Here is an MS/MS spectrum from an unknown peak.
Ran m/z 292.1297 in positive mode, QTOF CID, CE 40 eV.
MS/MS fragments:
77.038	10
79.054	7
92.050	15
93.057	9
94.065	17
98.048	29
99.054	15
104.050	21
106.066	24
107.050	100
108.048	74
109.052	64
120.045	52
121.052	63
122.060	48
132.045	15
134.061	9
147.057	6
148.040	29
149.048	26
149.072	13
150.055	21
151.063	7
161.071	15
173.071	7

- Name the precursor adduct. [M+H]+
- Predicted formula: C14H17N3O4
- Output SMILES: CCOCC(=O)Nc1ccc(OCc2nc(C)no2)cc1
